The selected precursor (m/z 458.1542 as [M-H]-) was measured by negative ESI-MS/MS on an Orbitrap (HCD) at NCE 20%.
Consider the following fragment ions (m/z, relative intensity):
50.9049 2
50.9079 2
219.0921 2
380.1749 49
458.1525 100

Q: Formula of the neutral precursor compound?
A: C26H25N3O3S
Q: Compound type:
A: Organoheterocyclic compounds > Quinolines and derivatives > Phenylquinolines
Q: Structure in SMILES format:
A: CCC(NC(=O)c1c(NS(C)(=O)=O)c(-c2ccccc2)nc2ccccc12)c1ccccc1
Q: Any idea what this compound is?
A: Pavinetant
